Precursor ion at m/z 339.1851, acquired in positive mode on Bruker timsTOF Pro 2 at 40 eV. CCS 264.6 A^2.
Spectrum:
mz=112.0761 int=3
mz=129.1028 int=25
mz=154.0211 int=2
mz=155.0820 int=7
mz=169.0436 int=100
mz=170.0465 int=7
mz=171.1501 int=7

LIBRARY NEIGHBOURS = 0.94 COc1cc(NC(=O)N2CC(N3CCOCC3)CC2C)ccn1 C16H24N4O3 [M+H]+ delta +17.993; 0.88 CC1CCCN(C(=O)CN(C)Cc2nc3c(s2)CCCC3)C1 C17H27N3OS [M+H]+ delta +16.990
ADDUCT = [M+H]+
FORMULA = C16H26N4O2S
FRAGMENTS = 169.0436 C7H9N2OS+; 155.0820 C7H11N2O2+; 129.1028 C6H13N2O+
GROUPS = tertiary amine, urea, morpholine, pyrrolidine, thiazole
NAME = N-(4-ethyl-5-methyl-1,3-thiazol-2-yl)-2-methyl-4-(morpholin-4-yl)pyrrolidine-1-carboxamide
SMILES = CCc1nc(NC(=O)N2CC(N3CCOCC3)CC2C)sc1C
